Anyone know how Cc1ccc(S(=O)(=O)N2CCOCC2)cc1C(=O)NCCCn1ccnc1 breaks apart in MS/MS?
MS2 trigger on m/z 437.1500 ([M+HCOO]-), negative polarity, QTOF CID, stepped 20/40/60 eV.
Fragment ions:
DOMINANT at m/z 391.1442 [C18H23N4O4S-] 150.0231 [C4H8NO3S-].
INTERMEDIATE at m/z 240.0702 [C11H14NO3S-].
MINOR at m/z 306.0916 [C14H16N3O3S-].
